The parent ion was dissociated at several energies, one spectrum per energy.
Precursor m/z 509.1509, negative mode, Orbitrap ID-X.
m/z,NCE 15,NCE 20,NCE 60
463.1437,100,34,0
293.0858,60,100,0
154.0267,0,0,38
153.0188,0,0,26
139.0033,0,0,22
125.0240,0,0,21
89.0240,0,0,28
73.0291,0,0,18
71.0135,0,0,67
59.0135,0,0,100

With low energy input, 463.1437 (C19H27O13-) is the prominent product ion; with high energy input, 59.0135 (C2H3O2-) is.
1. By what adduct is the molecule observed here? [M+HCOO]-
2. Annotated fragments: 463.1437 C19H27O13-; 154.0267 C7H6O4-; 153.0188 C7H5O4-; 139.0033 C6H3O4-; 125.0240 C6H5O3-; 89.0240 C3H5O3-; 73.0291 C3H5O2-; 71.0135 C3H3O2-
3. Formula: C19H28O13
4. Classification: Carbohydrates and carbohydrate conjugates
5. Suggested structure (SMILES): COc1cc(OC2OC(COC3OCC(O)(CO)C3O)C(O)C(O)C2O)cc(OC)c1O
